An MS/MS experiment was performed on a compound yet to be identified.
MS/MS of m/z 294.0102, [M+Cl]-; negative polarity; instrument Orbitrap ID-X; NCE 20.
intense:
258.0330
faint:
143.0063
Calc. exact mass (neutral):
259.0411
Precursor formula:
C11H11Cl2FNO3-
Annotated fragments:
258.0330 C11H10ClFNO3-
Formula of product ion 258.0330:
C11H10ClFNO3-
Neutral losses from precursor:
ClH (hydrogen chloride) to 258.0330
Give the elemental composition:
C11H11ClFNO3
What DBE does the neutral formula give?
6
What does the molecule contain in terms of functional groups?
carboxylic acid; amide; benzene ring; aryl fluoride; aryl chloride
Propose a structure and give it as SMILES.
Cc1cc(C(=O)NC(C)C(=O)O)c(Cl)cc1F
